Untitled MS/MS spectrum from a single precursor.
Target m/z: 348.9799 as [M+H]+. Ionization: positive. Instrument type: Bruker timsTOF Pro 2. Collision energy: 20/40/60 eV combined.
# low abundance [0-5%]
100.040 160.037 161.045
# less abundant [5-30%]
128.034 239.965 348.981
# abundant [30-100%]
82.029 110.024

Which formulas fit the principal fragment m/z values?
110.024 C5H4NO2+; 82.029 C4H4NO+
Write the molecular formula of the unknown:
C12H8BrF3N2O2
Unsaturation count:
8
Please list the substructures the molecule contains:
amide, benzene ring, trifluoromethyl, aryl bromide
Q: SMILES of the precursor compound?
c1cc(Br)c(NC(=O)Cc2ccon2)cc1C(F)(F)F
